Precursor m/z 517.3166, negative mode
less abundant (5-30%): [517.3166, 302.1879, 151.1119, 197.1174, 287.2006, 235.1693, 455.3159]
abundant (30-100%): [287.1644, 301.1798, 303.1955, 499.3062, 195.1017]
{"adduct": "[M-H]-", "neutral_mass": "518.3244", "candidate_formulas": "C30H46O7 (-0.9 ppm), C23H49ClF2N4O2S (+1.1 ppm), C19H39F5N10O (+2.0 ppm), C28H46ClF3N2O (-2.3 ppm), C23H43F5N4O3 (-3.2 ppm); 67 CHNOPSFCl formulas within 5 ppm", "formula": "C30H46O7", "fragments": "303.1955 C19H27O3-, 301.1798 C19H25O3-, 287.1644 C18H23O3-", "rdbe": "8", "np_class": "Terpenoids; Triterpenoids; Lanostane, Tirucallane and Euphane triterpenoids", "smiles": "CC(CC(=O)CC(C)C1CC(O)C2(C)C3=C(C(=O)CC12C)C1(C)CCC(O)C(C)(C)C1CC3O)C(=O)O", "name": "Ganoderic Acid C2", "main_family": "Ganodermataceae", "instrument": "Orbitrap ID-X", "collision_energy": "NCE 45"}
